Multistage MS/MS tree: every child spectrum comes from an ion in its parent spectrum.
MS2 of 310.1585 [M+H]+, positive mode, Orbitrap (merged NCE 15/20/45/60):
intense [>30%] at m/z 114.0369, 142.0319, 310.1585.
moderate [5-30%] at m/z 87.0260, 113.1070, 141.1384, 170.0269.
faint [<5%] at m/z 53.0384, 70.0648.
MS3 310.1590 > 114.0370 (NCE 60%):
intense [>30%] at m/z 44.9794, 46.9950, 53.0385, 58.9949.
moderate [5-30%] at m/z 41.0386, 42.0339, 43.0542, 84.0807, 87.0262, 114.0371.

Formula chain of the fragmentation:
C15H24N3O2S+ -(C10H16N2O2)-> C5H8NS+
Question: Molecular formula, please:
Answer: C15H23N3O2S
Question: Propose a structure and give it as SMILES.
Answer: Cc1sc(=O)n(CC(=O)N2CCC(N3CCCC3)C2)c1C
Question: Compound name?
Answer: 3-(2-{[1,3'-bipyrrolidin]-1'-yl}-2-oxoethyl)-4,5-dimethyl-2,3-dihydro-1,3-thiazol-2-one
